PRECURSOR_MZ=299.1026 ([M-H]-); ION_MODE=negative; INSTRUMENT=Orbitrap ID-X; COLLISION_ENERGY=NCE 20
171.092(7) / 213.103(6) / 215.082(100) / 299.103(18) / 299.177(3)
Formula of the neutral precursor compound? C16H16N2O4. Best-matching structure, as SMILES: CC(=NNC(=O)c1cccc(C)c1)c1c(O)cc(C)oc1=O. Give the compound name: N'-[(1E)-1-(4-hydroxy-6-methyl-2-oxo-2H-pyran-3-yl)ethylidene]-3-methylbenzohydrazide.
